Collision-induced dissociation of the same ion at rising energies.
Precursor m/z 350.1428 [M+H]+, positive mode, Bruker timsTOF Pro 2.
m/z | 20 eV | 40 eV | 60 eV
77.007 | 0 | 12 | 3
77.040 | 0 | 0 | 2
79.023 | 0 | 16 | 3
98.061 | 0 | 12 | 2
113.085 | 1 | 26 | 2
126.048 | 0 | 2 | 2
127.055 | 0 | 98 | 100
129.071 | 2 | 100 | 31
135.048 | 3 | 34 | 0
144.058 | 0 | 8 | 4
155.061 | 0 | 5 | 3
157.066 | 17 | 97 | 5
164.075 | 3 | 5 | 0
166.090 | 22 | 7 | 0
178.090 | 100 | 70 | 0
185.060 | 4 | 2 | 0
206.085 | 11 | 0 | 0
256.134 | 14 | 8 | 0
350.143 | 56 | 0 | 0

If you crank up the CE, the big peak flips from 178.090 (C7H16NO2S+) to 127.055 (C10H7+).
{"fragments": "256.134 C16H18NO2+, 206.085 C8H16NO3S+, 178.090 C7H16NO2S+, 166.090 C6H16NO2S+, 157.066 C11H9O+, 135.048 C5H11O2S+, 129.071 C10H9+, 127.055 C10H7+", "formula": "C18H23NO4S", "smiles": "CCS(=O)(=O)CC(C)N(C)C(=O)COc1ccc2ccccc2c1"}
